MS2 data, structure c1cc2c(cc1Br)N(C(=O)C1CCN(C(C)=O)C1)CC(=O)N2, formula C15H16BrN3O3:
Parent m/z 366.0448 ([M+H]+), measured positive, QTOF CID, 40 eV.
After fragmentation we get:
# ABUNDANT, >30%
98.0604 [C5H8NO+]
# LESS ABUNDANT, 5-30%
70.0652 [C4H8N+]; 295.0075 [C12H12BrN2O2+]
# LOW ABUNDANCE, <5%
112.0756 [C6H10NO+]; 224.9658 [C8H6BrN2O+]; 226.9813 [C8H8BrN2O+]
CCS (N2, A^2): 180.3
